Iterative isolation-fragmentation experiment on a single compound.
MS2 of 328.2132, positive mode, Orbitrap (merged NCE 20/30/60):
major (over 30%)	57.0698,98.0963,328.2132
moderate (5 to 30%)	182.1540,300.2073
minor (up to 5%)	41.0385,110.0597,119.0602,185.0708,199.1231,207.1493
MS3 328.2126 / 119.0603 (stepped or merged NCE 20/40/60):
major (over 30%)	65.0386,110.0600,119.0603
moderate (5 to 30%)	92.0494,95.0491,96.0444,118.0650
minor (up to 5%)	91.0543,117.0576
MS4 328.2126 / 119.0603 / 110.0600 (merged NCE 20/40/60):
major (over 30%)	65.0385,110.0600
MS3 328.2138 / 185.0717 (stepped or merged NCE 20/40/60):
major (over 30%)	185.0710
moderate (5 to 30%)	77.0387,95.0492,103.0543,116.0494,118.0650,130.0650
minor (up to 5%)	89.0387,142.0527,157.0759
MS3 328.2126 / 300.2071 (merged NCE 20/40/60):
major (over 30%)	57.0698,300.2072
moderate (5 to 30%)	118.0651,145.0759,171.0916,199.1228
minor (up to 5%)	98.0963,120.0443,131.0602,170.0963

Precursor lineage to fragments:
C18H26N5O+, minus C11H19N3O gives C7H7N2+
C18H26N5O+, minus N2 gives C18H26N3O+
Q: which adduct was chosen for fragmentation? [M+H]+. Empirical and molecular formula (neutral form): C18H25N5O. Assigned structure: CC(C)(C)C(=O)N1CCC(Cn2cc(-c3ccccn3)nn2)CC1.
